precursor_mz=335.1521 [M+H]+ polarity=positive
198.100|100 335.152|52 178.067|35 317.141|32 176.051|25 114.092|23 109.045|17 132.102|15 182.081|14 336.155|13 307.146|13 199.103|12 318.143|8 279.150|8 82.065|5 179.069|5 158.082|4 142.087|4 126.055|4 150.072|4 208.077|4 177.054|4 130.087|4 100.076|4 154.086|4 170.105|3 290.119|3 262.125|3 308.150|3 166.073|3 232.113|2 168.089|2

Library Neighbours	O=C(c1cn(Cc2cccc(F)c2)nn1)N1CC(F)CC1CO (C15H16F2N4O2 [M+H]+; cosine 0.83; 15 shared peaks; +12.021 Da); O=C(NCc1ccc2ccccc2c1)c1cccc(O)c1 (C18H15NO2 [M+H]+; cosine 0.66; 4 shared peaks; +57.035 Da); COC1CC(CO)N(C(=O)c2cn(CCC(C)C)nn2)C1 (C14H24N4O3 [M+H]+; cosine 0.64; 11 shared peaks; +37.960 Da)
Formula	C16H19FN4O3
Diagnostic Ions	109.045 = fluorobenzyl
Smiles	COC1CC(CO)N(C(=O)c2cn(Cc3cccc(F)c3)nn2)C1
Instrument	Bruker timsTOF Pro 2
Collision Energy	20 eV
Ccs	181.1
